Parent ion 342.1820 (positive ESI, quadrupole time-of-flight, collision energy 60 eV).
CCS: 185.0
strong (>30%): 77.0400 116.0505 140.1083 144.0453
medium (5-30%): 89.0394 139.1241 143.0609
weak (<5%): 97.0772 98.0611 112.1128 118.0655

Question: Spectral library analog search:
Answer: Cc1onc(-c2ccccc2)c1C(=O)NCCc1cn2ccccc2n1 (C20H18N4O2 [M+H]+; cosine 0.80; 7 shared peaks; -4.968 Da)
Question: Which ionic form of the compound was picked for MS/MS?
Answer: [M+H]+
Question: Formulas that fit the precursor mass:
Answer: C16H24FN3O4 (-1.1 ppm), C10H25FN7O3P (+2.0 ppm), C19H23N3O3 (+2.3 ppm), C9H21F6N7 (-4.5 ppm); 41 CHNOPSFCl formulas within 10 ppm
Question: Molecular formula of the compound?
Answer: C19H23N3O3
Question: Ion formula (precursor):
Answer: C19H24N3O3+
Question: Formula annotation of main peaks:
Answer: 144.0453 C9H6NO+; 143.0609 C9H7N2+; 140.1083 C8H14NO+; 139.1241 C8H15N2+; 116.0505 C8H6N+; 112.1128 C7H14N+; 98.0611 C5H8NO+; 77.0400 C6H5+
Question: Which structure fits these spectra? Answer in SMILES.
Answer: Cc1onc(-c2ccccc2)c1C(=O)NCCN1CCCCCC1=O
